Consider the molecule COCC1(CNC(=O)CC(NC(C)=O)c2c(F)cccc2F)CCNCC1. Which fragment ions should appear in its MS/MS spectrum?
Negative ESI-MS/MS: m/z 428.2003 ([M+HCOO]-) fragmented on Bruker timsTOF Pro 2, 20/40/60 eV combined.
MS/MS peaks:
301.156, 999 C17H21N2O3- / 362.188, 790 C19H25FN3O3- / 198.161, 508 C10H20N3O- / 300.171, 434 C17H22N3O2- / 382.194, 355 C19H26F2N3O3- / 344.177, 181 C19H23FN3O2- / 137.040, 68 / 324.172, 59 C19H22N3O2- / 342.182, 52 C19H24N3O3- / 321.162, 50 C17H22FN2O3- / 160.056, 45 C10H7FN- / 160.040, 27 / 159.033, 26 / 166.136, 25 / 173.048, 22 / 428.198, 22
